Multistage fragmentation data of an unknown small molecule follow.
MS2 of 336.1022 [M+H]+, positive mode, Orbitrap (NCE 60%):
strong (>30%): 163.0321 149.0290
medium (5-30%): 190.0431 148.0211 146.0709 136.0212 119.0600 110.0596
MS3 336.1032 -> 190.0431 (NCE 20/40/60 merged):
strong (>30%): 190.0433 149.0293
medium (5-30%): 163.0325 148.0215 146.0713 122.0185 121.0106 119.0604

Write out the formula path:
C16H14N7S+ -(C7H6N4)-> C9H8N3S+
FORMULA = C16H13N7S
SMILES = Cc1cccnc1Nc1nc(-c2cccc(-n3cnnn3)c2)cs1
